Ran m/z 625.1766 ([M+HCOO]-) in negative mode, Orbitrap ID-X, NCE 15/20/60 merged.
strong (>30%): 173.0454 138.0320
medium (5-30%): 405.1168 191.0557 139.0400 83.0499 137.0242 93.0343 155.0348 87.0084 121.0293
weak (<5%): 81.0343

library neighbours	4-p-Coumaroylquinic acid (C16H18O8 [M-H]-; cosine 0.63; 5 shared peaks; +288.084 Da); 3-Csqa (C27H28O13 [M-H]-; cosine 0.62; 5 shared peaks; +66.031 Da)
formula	C27H32O14
fragments	405.1168 C20H21O9-; 191.0557 C7H11O6-; 173.0454 C7H9O5-; 139.0400 C7H7O3-; 138.0320 C7H6O3-
groups	ester, phenol, alcohol, glycoside, benzene ring
smiles	O=C(OCC1OC(Oc2ccc(O)cc2COC(=O)C2(O)C(O)CCC(O)C2O)C(O)C(O)C1O)c1ccccc1
